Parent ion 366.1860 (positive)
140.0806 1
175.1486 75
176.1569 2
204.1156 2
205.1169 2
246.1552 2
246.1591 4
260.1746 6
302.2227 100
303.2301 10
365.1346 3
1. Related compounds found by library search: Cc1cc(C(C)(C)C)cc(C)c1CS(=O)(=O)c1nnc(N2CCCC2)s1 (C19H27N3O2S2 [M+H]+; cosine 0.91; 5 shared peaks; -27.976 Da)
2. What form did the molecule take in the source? [M+H]+
3. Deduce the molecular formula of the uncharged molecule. C18H27N3O3S
4. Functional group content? sulfone; benzene ring
5. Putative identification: 5-[(4-tert-butyl-2,6-dimethylphenyl)methanesulfonyl]-4-propyl-4H-1,2,4-triazol-3-ol
6. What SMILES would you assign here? c1c(C(C)(C)C)cc(C)c(CS(=O)(=O)c2nnc(O)n2CCC)c1C
7. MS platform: Bruker timsTOF Pro 2
8. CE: 20 eV
9. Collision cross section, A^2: 186.0
